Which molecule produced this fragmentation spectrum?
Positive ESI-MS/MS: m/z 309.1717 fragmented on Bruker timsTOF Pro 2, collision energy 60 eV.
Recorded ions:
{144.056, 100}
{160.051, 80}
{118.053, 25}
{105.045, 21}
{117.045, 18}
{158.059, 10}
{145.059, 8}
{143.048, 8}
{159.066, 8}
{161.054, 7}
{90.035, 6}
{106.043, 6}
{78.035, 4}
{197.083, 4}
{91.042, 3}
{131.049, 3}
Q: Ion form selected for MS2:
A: [M+H]+
Q: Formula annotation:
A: C18H20N4O
Q: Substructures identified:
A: pyridine
Q: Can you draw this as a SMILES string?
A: c1cc(-c2noc(C3CC3C3CCCCC3)n2)c2cc[nH]c2n1
Q: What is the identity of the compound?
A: 5-(2-cyclohexylcyclopropyl)-3-{1H-pyrrolo[2,3-b]pyridin-4-yl}-1,2,4-oxadiazole
